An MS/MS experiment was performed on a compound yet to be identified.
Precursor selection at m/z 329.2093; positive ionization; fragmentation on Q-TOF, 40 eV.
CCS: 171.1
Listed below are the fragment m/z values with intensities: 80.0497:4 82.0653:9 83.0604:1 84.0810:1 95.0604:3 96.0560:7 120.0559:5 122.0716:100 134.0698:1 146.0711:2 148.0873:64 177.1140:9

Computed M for [M+H]+: 329.2093 - 1.0073 = 328.2020
Taking C17H24N6O from the 25 candidates at 10 ppm (+2.6 ppm error, RDBE 9).
Annotated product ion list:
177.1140 C9H13N4+, loss of C8H12N2O
148.0873 C8H10N3+, loss of C9H15N3O
122.0716 C6H8N3+, loss of C11H17N3O
120.0559 C6H6N3+, loss of C11H19N3O
96.0560 C4H6N3+, loss of C13H19N3O
82.0653 C5H8N+, loss of C12H17N5O
80.0497 C5H6N+, loss of C12H19N5O
These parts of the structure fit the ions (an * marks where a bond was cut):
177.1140 *CN1CCN(c2cccnn2)CC1
148.0873 *CCN(CC*)c1cccnn1
96.0560 *N(*)c1cccnn1
The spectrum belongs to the C17H24N6O compound C1(c2ccnn2C)OCCC1CN1CCN(c2cccnn2)CC1.
Stereochemistry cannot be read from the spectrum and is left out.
